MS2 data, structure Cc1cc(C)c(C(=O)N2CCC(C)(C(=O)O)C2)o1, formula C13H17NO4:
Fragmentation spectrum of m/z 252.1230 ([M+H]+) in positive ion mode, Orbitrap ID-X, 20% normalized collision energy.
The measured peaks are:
84.081 59 C5H10N+
112.076 52 C6H10NO+
123.044 999 C7H7O2+
206.118 127 C12H16NO2+
234.113 31 C13H16NO3+
252.123 411 C13H18NO4+
